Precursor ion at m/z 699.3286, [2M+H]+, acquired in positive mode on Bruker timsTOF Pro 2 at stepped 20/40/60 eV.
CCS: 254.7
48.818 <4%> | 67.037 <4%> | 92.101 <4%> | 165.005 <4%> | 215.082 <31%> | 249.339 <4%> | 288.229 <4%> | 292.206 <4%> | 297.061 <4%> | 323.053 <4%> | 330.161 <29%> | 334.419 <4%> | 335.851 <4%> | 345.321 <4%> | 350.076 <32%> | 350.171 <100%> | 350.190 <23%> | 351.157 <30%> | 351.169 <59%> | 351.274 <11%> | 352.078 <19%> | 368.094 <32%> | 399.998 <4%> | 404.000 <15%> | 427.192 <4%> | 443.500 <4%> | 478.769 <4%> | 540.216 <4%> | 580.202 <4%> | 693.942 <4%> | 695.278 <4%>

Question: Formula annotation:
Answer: C18H21F2N3O2
Question: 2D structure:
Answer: COc1ccccc1-n1ncc(C(=O)NCC2CCCC2(F)F)c1C
